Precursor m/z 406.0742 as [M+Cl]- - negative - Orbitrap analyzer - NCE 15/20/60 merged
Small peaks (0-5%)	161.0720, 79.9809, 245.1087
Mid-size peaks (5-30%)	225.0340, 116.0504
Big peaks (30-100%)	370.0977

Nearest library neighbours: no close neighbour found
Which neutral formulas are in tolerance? C17H17N5O3S (-1.1 ppm), C11H18N9O2PS (+1.7 ppm), C12H12F3N9O2 (-4.9 ppm); 56 CHNOPSFCl formulas within 5 ppm
Top-ranked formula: C17H17N5O3S
Double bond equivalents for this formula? 12
Proposed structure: Cc1cc(S(N)(=O)=O)cc(NC(=O)c2cccc(-n3ccnn3)c2)c1C
